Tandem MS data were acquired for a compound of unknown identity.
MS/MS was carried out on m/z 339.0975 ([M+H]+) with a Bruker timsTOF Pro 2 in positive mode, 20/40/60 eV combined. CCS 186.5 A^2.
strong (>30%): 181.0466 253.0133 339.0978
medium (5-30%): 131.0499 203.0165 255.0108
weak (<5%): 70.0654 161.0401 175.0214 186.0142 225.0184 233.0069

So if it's [M+H]+, the molecule itself is 339.0975 - 1.0073 = 338.0902 Da.
Neutral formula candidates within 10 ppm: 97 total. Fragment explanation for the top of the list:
C9H16FN6O5P -0.5 ppm, 97%
C16H16F2N2O2S +0.5 ppm, 97%
C19H15FN2OS +3.9 ppm, 97%
Tie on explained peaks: C16H16F2N2O2S vs C9H16FN6O5P. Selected C16H16F2N2O2S at +0.5 ppm, RDBE 9.
So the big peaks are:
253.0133 C12H7F2O2S+, loss of C4H10N2
225.0184 C11H7F2OS+, loss of C5H10N2O
203.0165 C11H7O2S+, loss of C5H10F2N2
Annotated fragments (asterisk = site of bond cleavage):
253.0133 *C(=O)c1ccc(-c2ccc(OC(F)F)cc2)s1
225.0184 *c1ccc(-c2ccc(OC(F)F)cc2)s1
203.0165 *Oc1ccc(-c2ccc(C(*)=O)s2)cc1
Conclusion: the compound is O=C(NC1CCNC1)c1ccc(-c2ccc(OC(F)F)cc2)s1, formula C16H16F2N2O2S.
Be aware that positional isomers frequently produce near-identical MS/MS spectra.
